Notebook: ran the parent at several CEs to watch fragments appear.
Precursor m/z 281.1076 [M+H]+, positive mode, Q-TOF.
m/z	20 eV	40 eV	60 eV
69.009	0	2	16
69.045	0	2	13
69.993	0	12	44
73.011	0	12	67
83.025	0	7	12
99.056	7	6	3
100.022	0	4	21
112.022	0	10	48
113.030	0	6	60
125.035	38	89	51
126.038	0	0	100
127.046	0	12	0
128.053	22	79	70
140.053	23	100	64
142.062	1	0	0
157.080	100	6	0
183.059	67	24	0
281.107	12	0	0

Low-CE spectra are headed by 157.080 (C7H13N2S+); high-CE spectra are headed by 126.038 (C6H8NS+).
{"fragments": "183.059 C8H11N2OS+, 157.080 C7H13N2S+, 140.053 C7H10NS+, 128.053 C6H10NS+, 127.046 C6H9NS+, 126.038 C6H8NS+, 125.035 C5H5N2O2+, 113.030 C5H7NS+", "formula": "C12H16N4O2S", "smiles": "Cc1cc(NC(=O)NCC(C)c2ncc(C)s2)no1"}
